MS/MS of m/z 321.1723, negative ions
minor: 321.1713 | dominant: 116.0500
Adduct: [M-H]-
Neutral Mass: 322.1794
Formula: C19H22N4O
Fragments: 116.0500 C8H6N-
Smiles: O=C(Nc1cnn(C(C)C2CC2)c1)N1C2CCC1c1ccccc12
Instrument: Bruker timsTOF Pro 2
Collision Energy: 20 eV
Ccs: 188.9
